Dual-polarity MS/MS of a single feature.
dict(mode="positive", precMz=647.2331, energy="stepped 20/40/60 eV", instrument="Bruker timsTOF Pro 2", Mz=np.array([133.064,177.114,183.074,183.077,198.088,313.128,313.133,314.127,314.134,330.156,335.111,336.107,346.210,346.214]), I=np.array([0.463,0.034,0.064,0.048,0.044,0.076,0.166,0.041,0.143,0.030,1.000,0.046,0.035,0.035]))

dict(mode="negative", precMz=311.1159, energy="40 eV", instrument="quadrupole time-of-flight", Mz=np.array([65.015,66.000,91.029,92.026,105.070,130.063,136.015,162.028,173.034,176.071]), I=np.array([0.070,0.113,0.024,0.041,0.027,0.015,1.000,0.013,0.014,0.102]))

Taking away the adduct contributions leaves 312.1219 from 647.2331 as [2M+Na]+, 312.1232 from 311.1159 as [M-H]-.
formula: C16H16N4O3
fragments: from the [M-H]- precursor, 136.015 C5H2N3O2-; 92.026 C4H2N3-; 65.015 C3HN2-
smiles: Cc1ccc(C(=O)NCCn2cc(C#N)c(=O)[nH]c2=O)cc1C
name: N-[2-(5-cyano-2,4-dioxo-1,2,3,4-tetrahydropyrimidin-1-yl)ethyl]-3,4-dimethylbenzamide
